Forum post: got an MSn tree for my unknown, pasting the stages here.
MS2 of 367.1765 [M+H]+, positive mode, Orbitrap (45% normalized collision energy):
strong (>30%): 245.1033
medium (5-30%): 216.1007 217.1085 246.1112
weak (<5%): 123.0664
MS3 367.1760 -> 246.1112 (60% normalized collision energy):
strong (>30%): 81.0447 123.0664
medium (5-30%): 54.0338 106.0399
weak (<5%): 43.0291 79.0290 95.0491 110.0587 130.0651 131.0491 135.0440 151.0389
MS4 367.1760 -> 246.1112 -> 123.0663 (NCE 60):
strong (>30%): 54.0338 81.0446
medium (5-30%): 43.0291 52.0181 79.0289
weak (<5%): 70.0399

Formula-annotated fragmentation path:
C20H23N4O3+ -(C8H9O)-> C12H14N4O2+ -(C7H7O2)-> C5H7N4+
Formula	C20H22N4O3
Smiles	COc1ccc(COc2ccc(Cc3cnc(N)nc3N)cc2OC)cc1
